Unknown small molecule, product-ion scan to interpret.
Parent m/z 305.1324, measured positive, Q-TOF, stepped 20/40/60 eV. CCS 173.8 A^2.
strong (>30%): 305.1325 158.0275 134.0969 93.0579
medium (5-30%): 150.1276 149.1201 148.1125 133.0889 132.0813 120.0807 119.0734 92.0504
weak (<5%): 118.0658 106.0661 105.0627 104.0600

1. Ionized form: [M+H]+
2. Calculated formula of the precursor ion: C16H21N2O2S+
3. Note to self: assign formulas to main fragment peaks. 158.0275 C6H8NO2S+, 134.0969 C9H12N+, 93.0579 C6H7N+
4. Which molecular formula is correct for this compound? C16H20N2O2S
5. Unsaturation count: 8
6. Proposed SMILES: c1(C)ccncc1S(=O)(=O)N(C)c1ccc(C(C)C)cc1
